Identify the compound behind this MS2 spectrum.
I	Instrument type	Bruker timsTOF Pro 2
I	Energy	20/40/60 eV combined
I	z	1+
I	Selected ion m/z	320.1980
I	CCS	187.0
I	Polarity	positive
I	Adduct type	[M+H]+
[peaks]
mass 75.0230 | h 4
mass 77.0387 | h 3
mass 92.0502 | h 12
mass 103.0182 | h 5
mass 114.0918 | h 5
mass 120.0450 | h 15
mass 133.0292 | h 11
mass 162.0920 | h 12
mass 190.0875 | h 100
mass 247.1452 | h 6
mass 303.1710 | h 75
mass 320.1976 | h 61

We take [M+H]+, so the intact neutral weighs 320.1980 - 1.0073 = 319.1907 Da.
Formula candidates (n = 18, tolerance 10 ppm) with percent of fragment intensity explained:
C17H25N3O3 +3.5 ppm, 100%
C12H26ClN7O +6.2 ppm, 79%
C11H26N7O2P +6.8 ppm, 81%
Looks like C17H25N3O3 is the answer: fragments fit, +3.5 ppm, RDBE 7.
Consistent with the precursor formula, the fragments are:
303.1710 C17H23N2O3+, loss of ammonia (H3N)
247.1452 C14H19N2O2+, loss of C3H7NO
190.0875 C11H12NO2+, loss of C6H14N2O
162.0920 C10H12NO+, loss of C7H14N2O2
133.0292 C8H5O2+, loss of C9H21N3O
120.0450 C7H6NO+, loss of C10H20N2O2
114.0918 C6H12NO+, loss of C11H14N2O2
103.0182 C7H3O+, loss of C10H23N3O2
92.0502 C6H6N+, loss of C11H20N2O3
Observed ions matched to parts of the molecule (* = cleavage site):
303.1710 *CC1CN(C(=O)c2cccc(C(=O)NCCC)c2)CCCO1
190.0875 *C(=O)c1cccc(C(=O)NCCC)c1
162.0920 *c1cccc(C(=O)NCCC)c1
133.0292 *C(=O)c1cccc(C(*)=O)c1
This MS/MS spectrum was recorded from CCCNC(=O)c1cccc(C(=O)N2CCCOC(CN)C2)c1, which has the formula C17H25N3O3.
